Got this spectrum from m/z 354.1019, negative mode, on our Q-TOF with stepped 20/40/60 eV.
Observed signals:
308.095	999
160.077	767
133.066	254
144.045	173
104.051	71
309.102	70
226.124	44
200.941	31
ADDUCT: [M+HCOO]-
FORMULA: C15H19NO4S
GROUPS: alcohol, secondary amine, benzene ring, furan
SMILES: O=S1(=O)CCC(O)(CNCc2cc3ccccc3o2)CC1
NAME: 4-({[(1-benzofuran-2-yl)methyl]amino}methyl)-4-hydroxy-1lambda6-thiane-1,1-dione
